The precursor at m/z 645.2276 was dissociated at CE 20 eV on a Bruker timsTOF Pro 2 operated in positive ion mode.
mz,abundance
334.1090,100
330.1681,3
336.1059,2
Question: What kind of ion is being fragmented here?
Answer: [2M+Na]+
Question: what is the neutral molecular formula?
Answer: C15H21NO4S
Question: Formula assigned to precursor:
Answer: C30H42N2NaO8S2+
Question: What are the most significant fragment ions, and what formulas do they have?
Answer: 334.1090 C15H21NNaO4S+
Question: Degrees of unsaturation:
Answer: 6
